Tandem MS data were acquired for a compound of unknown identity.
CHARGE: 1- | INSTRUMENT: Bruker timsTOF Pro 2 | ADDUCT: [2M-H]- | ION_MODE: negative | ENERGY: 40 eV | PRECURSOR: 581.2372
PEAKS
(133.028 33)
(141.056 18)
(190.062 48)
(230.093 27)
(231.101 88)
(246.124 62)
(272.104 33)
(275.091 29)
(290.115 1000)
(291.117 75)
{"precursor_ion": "C28H33N6O8-", "formula": "C14H17N3O4", "rdbe": "8", "groups": "carboxylic acid; amide; pyridine", "smiles": "Cc1noc2ncc(NC(=O)CC(C)(C)CC(=O)O)cc12"}
